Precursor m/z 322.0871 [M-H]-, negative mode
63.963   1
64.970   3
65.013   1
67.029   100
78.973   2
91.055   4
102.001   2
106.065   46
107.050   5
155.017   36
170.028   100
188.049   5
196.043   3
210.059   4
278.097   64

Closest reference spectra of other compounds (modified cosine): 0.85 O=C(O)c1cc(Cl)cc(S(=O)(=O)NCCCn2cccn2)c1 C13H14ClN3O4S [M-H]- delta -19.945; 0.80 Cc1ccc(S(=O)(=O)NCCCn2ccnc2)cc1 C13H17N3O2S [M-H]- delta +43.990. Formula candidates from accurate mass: C8H16F3N3O7 (+1.1 ppm), C14H17N3O4S (+1.2 ppm), C15H18FN3S2 (+5.4 ppm); 63 CHNOPSFCl formulas within 10 ppm. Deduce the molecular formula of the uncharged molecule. C14H17N3O4S. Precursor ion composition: C14H16N3O4S-. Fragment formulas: 278.097 C13H16N3O2S-, 170.028 C7H8NO2S-, 67.029 C3H3N2-. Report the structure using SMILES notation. Cc1cccc(S(=O)(=O)NCCCn2cccn2)c1C(=O)O. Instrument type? Bruker timsTOF Pro 2. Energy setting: 40 eV. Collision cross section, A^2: 167.3.
